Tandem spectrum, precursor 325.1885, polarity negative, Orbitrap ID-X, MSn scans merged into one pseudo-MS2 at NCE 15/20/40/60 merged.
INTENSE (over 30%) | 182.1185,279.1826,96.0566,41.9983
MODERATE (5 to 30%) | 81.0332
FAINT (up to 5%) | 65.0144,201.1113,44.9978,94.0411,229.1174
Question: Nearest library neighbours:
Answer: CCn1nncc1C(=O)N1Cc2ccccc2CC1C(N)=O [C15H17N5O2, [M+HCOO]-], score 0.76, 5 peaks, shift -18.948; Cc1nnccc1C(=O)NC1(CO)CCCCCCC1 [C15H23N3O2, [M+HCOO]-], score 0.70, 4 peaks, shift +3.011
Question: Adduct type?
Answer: [M+HCOO]-
Question: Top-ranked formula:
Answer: C14H24N4O2
Question: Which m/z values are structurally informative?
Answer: 41.9983 = cyanate
Question: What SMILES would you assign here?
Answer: OCC(C)(NC(=O)Nc1ccnn1C)C1CCCCC1
